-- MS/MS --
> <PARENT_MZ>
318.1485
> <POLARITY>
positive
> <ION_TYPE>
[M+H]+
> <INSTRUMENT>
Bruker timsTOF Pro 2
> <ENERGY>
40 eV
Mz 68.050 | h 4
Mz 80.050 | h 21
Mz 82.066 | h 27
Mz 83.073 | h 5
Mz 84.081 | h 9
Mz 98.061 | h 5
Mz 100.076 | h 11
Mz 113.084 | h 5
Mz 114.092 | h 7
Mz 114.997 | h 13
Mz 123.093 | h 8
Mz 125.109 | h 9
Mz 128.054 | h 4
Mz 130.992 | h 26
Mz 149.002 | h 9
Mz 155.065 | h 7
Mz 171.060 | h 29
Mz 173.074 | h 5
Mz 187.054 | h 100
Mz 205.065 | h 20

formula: C13H23N3O4S
groups: alcohol, methoxy, sulfonamide, pyrrolidine, imidazole
smiles: O(C)C1CC(CO)N(S(=O)(=O)c2cn(CC(C)C)cn2)C1
